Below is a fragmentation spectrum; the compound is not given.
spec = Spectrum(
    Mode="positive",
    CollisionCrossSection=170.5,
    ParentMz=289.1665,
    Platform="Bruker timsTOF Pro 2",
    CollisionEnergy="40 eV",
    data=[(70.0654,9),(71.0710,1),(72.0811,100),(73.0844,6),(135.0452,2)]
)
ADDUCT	[M+H]+
NEUTRAL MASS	288.1586
FORMULA	C15H20N4O2
NAME	N-{1-[2-(dimethylamino)ethyl]-1H-pyrazol-3-yl}-3-methoxybenzamide
SMILES	COc1cccc(C(=O)Nc2ccn(CCN(C)C)n2)c1
